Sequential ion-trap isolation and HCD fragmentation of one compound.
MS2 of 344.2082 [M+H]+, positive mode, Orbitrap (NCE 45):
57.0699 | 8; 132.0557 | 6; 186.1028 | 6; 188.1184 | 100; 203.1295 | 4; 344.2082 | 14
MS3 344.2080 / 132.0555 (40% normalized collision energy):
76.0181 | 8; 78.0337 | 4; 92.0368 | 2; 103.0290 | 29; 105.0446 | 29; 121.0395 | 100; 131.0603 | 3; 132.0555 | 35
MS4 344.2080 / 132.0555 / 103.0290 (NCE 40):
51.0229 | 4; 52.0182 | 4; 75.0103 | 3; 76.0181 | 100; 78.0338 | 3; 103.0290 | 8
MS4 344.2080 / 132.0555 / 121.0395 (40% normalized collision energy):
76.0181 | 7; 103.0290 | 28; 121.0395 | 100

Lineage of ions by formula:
C18H26N5O2+, minus C11H20N2O2 gives C7H6N3+, minus CH3N gives C6H3N2+
- Which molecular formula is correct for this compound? C18H25N5O2
- SMILES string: c1cc(N2CCCCC2)ncc1-c1noc(CNC(=O)C(C)(C)C)n1
